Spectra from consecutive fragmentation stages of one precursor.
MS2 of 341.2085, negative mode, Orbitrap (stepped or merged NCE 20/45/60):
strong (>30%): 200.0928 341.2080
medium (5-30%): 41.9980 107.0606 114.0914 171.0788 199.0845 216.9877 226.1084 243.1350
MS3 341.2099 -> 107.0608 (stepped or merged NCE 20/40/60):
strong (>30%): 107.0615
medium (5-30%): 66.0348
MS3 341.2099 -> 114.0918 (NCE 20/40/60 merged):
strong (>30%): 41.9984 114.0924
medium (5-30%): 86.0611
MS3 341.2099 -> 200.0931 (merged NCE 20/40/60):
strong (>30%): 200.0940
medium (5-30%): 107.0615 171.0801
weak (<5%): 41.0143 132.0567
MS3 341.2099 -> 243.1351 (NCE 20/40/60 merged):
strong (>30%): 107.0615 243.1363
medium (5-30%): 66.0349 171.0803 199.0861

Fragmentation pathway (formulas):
C18H25N6O- -(C12H18N4O)-> C6H7N2-
C18H25N6O- -(C12H13N5)-> C6H12NO-
C18H25N6O- -(C8H15NO)-> C10H10N5-
C18H25N6O- -(C6H10O)-> C12H15N6-
Which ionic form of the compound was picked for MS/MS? [M-H]-. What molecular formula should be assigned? C18H26N6O. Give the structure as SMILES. CCC(CC)C(=O)NCCNc1ccc(Nc2cccc(C)n2)nn1.
